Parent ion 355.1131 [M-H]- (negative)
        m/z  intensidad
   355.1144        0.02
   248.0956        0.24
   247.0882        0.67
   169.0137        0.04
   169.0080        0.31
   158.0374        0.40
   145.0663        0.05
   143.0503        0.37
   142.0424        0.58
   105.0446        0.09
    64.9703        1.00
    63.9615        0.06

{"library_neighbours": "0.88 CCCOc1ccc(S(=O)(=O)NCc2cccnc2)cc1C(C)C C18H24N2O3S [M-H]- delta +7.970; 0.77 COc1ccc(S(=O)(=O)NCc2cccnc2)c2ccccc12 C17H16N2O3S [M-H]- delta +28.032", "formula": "C19H20N2O3S", "groups": "sulfonamide; benzene ring; pyridine", "smiles": "CCCOc1ccc(S(=O)(=O)NCc2cccnc2)c2ccccc12", "instrument": "Bruker timsTOF Pro 2", "collision_energy": "40 eV", "ccs": "187.2"}
